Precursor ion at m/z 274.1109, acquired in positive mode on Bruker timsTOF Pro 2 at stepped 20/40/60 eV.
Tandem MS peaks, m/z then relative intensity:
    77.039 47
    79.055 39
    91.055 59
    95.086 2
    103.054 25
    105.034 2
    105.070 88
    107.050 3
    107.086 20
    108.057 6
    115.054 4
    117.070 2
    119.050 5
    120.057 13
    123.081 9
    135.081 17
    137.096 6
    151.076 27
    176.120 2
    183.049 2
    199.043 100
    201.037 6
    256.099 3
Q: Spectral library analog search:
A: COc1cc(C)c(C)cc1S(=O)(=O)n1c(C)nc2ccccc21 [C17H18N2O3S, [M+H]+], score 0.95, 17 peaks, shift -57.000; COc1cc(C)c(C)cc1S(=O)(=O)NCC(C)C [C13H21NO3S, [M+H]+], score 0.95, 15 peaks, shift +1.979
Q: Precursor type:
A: [M+H]+
Q: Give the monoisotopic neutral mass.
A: 273.1035
Q: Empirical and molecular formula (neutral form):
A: C12H19NO4S
Q: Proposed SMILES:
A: COc1cc(C)c(C)cc1S(=O)(=O)NCC(C)O
Q: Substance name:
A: N-(2-hydroxypropyl)-2-methoxy-4,5-dimethylbenzene-1-sulfonamide
